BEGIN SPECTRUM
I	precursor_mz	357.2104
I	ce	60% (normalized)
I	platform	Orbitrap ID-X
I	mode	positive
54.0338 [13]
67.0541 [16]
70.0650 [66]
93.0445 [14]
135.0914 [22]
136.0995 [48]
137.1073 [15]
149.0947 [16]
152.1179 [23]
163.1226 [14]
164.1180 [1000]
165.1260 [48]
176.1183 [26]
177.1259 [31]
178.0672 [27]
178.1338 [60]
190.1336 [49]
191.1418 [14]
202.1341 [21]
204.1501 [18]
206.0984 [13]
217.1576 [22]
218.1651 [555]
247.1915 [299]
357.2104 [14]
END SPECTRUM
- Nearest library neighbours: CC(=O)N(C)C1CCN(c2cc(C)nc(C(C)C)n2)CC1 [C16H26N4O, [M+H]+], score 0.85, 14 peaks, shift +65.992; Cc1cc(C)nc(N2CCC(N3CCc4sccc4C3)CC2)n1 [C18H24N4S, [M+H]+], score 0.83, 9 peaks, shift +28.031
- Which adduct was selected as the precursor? [M+H]+
- Elemental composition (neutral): C17H26F2N4O2
- What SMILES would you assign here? C(F)(F)OCC(=O)N(C)C1CCN(c2cc(C)nc(C(C)C)n2)CC1
